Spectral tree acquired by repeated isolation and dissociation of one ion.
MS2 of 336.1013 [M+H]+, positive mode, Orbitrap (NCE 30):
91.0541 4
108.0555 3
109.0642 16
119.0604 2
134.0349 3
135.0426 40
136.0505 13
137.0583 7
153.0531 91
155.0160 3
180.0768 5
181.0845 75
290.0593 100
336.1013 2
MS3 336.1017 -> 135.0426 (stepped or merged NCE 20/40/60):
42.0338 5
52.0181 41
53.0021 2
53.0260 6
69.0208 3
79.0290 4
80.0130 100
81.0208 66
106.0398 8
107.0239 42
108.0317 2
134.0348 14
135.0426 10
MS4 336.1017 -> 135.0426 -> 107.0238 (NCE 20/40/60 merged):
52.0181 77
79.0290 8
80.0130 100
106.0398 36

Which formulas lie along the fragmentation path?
C15H18N3O4S+ -(C9H13O3S)-> C6H5N3O+ -(CH2N)-> C5H3N2O+
FORMULA: C15H17N3O4S
SMILES: c1ccc(S(=O)(=O)N2CCn3ncc(C(=O)OCC)c32)cc1C
